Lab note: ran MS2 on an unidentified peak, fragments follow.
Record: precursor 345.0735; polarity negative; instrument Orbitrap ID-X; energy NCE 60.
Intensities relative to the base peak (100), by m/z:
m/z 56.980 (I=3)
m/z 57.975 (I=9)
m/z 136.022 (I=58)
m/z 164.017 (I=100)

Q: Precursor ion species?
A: [M-H]-
Q: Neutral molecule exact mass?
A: 346.0810
Q: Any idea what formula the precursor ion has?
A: C17H17N2O2S2-
Q: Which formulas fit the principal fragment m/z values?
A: 164.017 C8H6NOS-; 57.975 CNS-; 56.980 C2HS-
Q: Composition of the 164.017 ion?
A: C8H6NOS-
Q: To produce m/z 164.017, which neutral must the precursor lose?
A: C9H11NOS
Q: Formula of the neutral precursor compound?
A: C17H18N2O2S2
Q: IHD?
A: 10
Q: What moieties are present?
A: ester, methoxy, benzene ring, thiophene
Q: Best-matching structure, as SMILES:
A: COC(=O)c1c(NC(=S)NCc2ccccc2)sc2c1CCC2
